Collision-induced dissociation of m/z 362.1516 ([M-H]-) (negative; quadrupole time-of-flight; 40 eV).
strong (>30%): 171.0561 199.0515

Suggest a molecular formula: C21H21N3O3
Connectivity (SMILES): COc1ccc2c(c1)CN(C(=O)CCc1nc3ccccc3c(=O)[nH]1)CC2
